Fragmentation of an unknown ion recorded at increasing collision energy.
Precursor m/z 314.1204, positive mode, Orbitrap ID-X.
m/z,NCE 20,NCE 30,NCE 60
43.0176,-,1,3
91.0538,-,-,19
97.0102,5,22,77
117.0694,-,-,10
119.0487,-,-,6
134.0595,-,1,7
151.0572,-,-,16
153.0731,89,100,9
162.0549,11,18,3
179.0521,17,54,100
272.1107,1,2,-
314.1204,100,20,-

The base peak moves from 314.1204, C18H20NO2S+, at the lowest energy to 179.0521, C10H11OS+, at the highest.
adduct: [M+H]+
fragments: 179.0521 C10H11OS+, 162.0549 C9H8NO2+, 153.0731 C9H13S+, 151.0572 C9H11S+, 97.0102 C5H5S+, 91.0538 C7H7+
formula: C18H19NO2S
smiles: CC(=O)c1cccc(NC(=O)c2csc3c2CCC(C)C3)c1
